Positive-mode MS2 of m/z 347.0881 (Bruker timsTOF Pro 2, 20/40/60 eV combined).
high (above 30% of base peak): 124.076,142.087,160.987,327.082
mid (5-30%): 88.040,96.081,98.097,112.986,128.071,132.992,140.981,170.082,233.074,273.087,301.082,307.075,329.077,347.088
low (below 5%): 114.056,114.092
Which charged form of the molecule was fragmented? [M+H]+
Mass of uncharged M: 346.0799
Deduce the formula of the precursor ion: C14H17F2N2O4S+
Peak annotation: 327.082 C14H16FN2O4S+; 142.087 C7H12NO2+; 124.076 C7H10NO+
Fragment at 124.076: C7H10NO+
Losses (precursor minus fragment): FH (hydrogen fluoride) to 327.082
Which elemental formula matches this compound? C14H16F2N2O4S
How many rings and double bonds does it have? 7
Q: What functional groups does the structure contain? carboxylic acid; amide; lactam; thiophene
Suggested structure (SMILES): s1cc(C(=O)NC2CCCCN(CC(=O)O)C2=O)c(C(F)F)c1
Proper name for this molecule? 2-{3-[4-(difluoromethyl)thiophene-3-amido]-2-oxoazepan-1-yl}acetic acid
